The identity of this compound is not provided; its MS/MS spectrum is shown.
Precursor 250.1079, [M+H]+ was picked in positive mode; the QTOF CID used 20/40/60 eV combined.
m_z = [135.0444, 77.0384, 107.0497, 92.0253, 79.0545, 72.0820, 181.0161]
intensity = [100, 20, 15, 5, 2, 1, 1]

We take [M+H]+, so the intact neutral weighs 250.1079 - 1.0073 = 249.1006 Da.
We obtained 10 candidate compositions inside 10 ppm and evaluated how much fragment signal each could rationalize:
C13H15NO4 +2.1 ppm, 99%
C11H17F2NOS +2.9 ppm, 30%
C14H11N5 -3.3 ppm, 30%
C7H16N5O3P +6.2 ppm, 99%
C11H12FN5O -7.9 ppm, 99%
Coverage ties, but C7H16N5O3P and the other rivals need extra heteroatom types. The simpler C13H15NO4 is right (+2.1 ppm; RDBE 7).
Peak-by-peak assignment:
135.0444 C8H7O2+, loss of C5H9NO2; methylenedioxybenzyl or methoxybenzoyl
107.0497 C7H7O+, loss of C6H9NO3
92.0253 C6H4O+, loss of C7H12NO3
77.0384 C6H5+, loss of C7H11NO4; phenyl
The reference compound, COc1ccc(C(=O)N(CC(=O)O)C2CC2)cc1, has the formula C13H15NO4.
